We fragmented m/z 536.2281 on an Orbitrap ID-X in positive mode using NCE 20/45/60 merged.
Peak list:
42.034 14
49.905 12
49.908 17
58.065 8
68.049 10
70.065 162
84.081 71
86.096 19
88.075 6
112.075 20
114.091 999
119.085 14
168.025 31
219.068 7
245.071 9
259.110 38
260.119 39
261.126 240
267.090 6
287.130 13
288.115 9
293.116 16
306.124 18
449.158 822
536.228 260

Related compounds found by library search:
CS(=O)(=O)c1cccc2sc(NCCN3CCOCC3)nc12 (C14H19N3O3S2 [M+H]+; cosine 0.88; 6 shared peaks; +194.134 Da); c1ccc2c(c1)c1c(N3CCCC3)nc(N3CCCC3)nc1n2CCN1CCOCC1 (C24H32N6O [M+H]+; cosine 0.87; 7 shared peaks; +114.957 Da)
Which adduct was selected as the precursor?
[M+H]+
Suggest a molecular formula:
C29H28F3N5O2
Note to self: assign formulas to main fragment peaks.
449.158 C25H20F3N4O+, 260.119 C17H14N3+, 168.025 C8H4F2NO+, 114.091 C6H12NO+, 84.081 C5H10N+, 70.065 C4H8N+
Enter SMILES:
Cc1ccc(C(=O)Nc2cccc(C(F)(F)F)c2)cc1-c1ccc2nc(NCCN3CCOCC3)ncc2c1
What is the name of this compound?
AMG-47a
